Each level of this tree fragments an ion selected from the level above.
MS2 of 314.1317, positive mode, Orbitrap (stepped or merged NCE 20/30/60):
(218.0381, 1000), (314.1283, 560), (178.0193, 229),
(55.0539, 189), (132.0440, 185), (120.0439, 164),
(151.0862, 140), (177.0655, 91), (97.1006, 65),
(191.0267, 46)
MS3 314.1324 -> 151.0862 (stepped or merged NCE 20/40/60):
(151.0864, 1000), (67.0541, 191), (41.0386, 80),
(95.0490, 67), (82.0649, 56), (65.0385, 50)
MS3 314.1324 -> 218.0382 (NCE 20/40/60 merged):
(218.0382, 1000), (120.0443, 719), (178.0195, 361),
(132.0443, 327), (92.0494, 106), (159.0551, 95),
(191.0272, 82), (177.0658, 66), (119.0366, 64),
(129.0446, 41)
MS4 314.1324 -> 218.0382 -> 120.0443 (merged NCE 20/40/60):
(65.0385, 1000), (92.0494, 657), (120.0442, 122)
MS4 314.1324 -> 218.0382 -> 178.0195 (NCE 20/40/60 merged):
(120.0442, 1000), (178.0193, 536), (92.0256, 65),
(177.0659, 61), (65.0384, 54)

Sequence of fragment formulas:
C17H20N3OS+ -(C7H12)-> C10H8N3OS+ -(C2H2N)-> C8H6N2OS+
Question: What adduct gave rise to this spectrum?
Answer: [M+H]+
Question: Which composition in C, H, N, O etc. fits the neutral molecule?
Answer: C17H19N3OS
Question: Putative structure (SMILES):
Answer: N#CCSc1nc2ccccc2c(=O)n1CC1CCCCC1
Question: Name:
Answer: {[3-(cyclohexylmethyl)-4-oxo-3,4-dihydro-2-quinazolinyl]sulfanyl}acetonitrile
